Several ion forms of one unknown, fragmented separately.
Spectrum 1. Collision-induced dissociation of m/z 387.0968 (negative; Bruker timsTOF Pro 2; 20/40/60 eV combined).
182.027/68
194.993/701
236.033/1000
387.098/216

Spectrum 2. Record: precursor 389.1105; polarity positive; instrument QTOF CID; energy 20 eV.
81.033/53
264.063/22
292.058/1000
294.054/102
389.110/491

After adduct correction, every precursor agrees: 388.1041 from 387.0968 as [M-H]-; 388.1032 from 389.1105 as [M+H]+.
FORMULA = C18H20N4O2S2
FRAGMENTS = from the [M-H]- precursor, 236.033 C10H10N3S2-, 182.027 C8H8NO2S-
SMILES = CC(Sc1nnc(Cc2cccs2)n1C1CC1)C(=O)NCc1ccco1
